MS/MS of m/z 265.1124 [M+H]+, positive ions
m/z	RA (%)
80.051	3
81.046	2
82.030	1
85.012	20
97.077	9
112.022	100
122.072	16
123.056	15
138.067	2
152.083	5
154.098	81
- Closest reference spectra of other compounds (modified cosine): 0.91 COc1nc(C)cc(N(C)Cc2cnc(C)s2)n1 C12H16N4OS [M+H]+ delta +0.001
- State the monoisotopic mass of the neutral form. 264.1045
- Which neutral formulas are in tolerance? C13H22Cl2O (+1.3 ppm), C12H16N4OS (+2.4 ppm), C11H20O5S (+7.5 ppm), C6H16ClF3N6 (-9.8 ppm); 20 CHNOPSFCl formulas within 10 ppm
- What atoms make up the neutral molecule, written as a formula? C12H16N4OS
- Which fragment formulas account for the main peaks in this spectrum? 154.098 C7H12N3O+; 123.056 C6H7N2O+; 122.072 C6H8N3+; 112.022 C5H6NS+; 97.077 C5H9N2+
- Connectivity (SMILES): COc1nc(C)cc(N(C)Cc2scnc2C)n1
- Can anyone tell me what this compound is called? 2-methoxy-N,6-dimethyl-N-[(4-methyl-1,3-thiazol-5-yl)methyl]pyrimidin-4-amine
- Instrument: Bruker timsTOF Pro 2
- Energy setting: 40 eV
- CCS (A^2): 158.0
